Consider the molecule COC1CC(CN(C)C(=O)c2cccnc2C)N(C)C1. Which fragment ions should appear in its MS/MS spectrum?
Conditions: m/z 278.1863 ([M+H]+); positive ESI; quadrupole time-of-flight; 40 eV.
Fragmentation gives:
High (> 30 %) | 92.050 [C6H6N+] 96.082 [C6H10N+] 120.045 [C7H6NO+] 128.108 [C7H14NO+]
Mid (5–30 %) | 81.058 [C5H7N+] 82.065 [C5H8N+] 94.066 [C6H8N+] 114.092 [C6H12NO+]
